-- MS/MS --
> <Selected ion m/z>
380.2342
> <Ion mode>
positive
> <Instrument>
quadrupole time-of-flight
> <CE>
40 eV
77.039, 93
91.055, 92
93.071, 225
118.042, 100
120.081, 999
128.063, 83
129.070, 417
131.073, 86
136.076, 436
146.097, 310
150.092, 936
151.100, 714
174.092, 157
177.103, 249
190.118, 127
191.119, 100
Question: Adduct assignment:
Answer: [M+H]+
Question: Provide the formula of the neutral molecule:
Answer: C23H29N3O2
Question: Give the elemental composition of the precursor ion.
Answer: C23H30N3O2+
Question: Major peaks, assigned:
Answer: 177.103 C10H13N2O+; 151.100 C9H13NO+; 150.092 C9H12NO+; 146.097 C10H12N+; 136.076 C8H10NO+; 129.070 C10H9+; 120.081 C8H10N+; 93.071 C7H9+
Question: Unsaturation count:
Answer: 11
Question: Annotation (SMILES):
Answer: COc1c(C)cnc(CN(Cc2ccc(C(=O)NC3CC3)cc2)C2CC2)c1C
